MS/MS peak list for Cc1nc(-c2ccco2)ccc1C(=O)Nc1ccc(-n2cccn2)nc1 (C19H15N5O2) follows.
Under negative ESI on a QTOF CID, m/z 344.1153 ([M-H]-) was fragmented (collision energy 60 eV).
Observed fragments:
158.0610, 0.82 (C10H8NO-); 158.0361, 0.68; 157.0515, 0.08 (C8H5N4-); 144.0218, 0.11; 140.0504, 1.00 (C10H6N-); 134.0349, 0.14; 130.0664, 0.76 (C9H8N-); 129.0579, 0.83 (C9H7N-); 116.0491, 0.06 (C8H6N-); 115.0443, 0.07 (C8H5N-); 114.0343, 0.11 (C8H4N-); 106.0413, 0.09; 92.0253, 0.04; 91.0285, 0.16 (C5H3N2-); 90.0345, 0.13 (C6H4N-); 89.0150, 0.08 (C5HN2-); 67.0297, 0.06 (C3H3N2-); 67.0193, 0.03 (C4H3O-)
